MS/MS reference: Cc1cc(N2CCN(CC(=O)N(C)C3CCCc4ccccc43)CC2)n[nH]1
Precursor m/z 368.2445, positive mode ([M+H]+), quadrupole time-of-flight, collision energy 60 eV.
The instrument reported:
70.0657 5 C4H8N+
82.0657 6 C5H8N+
91.0546 83 C7H7+
98.0718 6 C4H8N3+
108.0561 9 C5H6N3+
110.0715 3 C5H8N3+
115.0547 9 C9H7+
116.0625 19 C9H8+
122.0714 3 C6H8N3+
124.0872 15 C6H10N3+
128.0625 3 C10H8+
129.0702 16 C10H9+
131.0859 100 C10H11+
136.0873 15 C7H10N3+
148.0870 3 C8H10N3+
149.0826 23 C7H9N4+
151.0984 3 C7H11N4+
163.0978 4 C8H11N4+
164.1059 58 C10H14NO+
179.1295 9 C9H15N4+
